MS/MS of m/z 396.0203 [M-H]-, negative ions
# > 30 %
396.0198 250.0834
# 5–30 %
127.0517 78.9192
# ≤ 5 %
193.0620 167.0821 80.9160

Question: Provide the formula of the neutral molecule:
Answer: C15H16BrN3O5
Question: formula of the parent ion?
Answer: C15H15BrN3O5-
Question: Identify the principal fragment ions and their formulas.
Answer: 250.0834 C11H12N3O4-; 193.0620 C9H9N2O3-; 127.0517 C5H7N2O2-; 78.9192 Br-
Question: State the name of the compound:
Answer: 2-{2-[(5-bromofuran-2-yl)formamido]acetamido}-N-[(furan-2-yl)methyl]propanamide
Question: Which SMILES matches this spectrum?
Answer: CC(NC(=O)CNC(=O)c1ccc(Br)o1)C(=O)NCc1ccco1
Question: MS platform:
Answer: Bruker timsTOF Pro 2
Question: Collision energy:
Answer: 20 eV
Question: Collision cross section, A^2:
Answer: 181.9
